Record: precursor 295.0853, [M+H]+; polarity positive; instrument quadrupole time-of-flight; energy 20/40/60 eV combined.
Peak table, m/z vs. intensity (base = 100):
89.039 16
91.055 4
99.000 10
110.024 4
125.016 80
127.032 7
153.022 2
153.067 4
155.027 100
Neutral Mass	294.0771
Precursor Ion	C14H16ClN2O3+
Fragments	155.027 C8H8ClO+; 127.032 C7H8Cl+; 125.016 C7H6Cl+; 110.024 C5H4NO2+; 99.000 C5H4Cl+; 91.055 C7H7+; 89.039 C7H5+
Diagnostic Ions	125.016 = chlorobenzyl; 91.055 = benzyl/tropylium
Formula	C14H15ClN2O3
Rdbe	8
Groups	amide; methoxy; benzene ring; aryl chloride
Smiles	COc1ccc(Cl)cc1CN(C)C(=O)c1cc(C)no1
